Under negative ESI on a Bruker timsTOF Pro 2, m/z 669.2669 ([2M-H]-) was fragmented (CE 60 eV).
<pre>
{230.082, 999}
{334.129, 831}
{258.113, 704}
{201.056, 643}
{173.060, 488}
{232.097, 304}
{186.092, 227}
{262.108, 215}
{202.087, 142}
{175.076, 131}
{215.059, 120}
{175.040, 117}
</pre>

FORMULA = C17H21NO6
GROUPS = carboxylic acid; amide; methoxy; benzene ring
SMILES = COCCN(CC(=O)O)C(=O)C1CC1c1ccc2c(c1)OCCO2
